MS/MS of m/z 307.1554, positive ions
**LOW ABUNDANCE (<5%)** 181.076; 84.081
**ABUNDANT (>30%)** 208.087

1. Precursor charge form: [M+H]+
2. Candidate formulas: C18H18N4O (+0.2 ppm), C10H19F5N4O (+0.7 ppm), C18H26S2 (+1.7 ppm); 13 CHNOPSFCl formulas within 5 ppm
3. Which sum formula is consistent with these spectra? C18H18N4O
4. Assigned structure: O=C(Cn1c(-c2ccccn2)nc2ccccc21)N1CCCC1
5. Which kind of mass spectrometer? Orbitrap ID-X
6. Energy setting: 60% (normalized)
